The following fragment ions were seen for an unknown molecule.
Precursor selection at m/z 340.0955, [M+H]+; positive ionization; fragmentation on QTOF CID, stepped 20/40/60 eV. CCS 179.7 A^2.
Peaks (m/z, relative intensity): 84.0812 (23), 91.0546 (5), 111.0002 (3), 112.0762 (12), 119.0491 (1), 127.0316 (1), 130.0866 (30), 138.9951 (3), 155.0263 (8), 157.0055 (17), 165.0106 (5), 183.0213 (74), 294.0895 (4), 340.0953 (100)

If [M+H]+ is correct, the neutral compound is 340.0955 - 1.0073 = 339.0882 Da.
Candidates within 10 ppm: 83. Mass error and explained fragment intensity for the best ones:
C11H15F2N3O7 +1.2 ppm, 100%
C16H18ClNO5 +2.6 ppm, 100%
C15H18NO6P +3.1 ppm, 100%
C13H15FN5O3P -4.2 ppm, 100%
Tied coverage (C16H18ClNO5 / C11H15F2N3O7). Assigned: C16H18ClNO5 | +2.6 ppm | RDBE 8
Candidate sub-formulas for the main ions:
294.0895 C15H17ClNO3+, loss of formic acid (or H2O + CO) (CH2O2)
183.0213 C9H8ClO2+, loss of C7H11NO3
165.0106 C9H6ClO+, loss of C7H13NO4
157.0055 C7H6ClO2+, loss of C9H13NO3
155.0263 C8H8ClO+, loss of C8H11NO4
130.0866 C6H12NO2+, loss of C10H7ClO3
112.0762 C6H10NO+, loss of C10H9ClO4
91.0546 C7H7+, loss of C9H12ClNO5; benzyl/tropylium
84.0812 C5H10N+, loss of C11H9ClO5
This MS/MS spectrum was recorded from CC1(C(=O)O)CCN(C(=O)Cc2cc(Cl)c3c(c2)OCCO3)C1, which has the formula C16H18ClNO5.
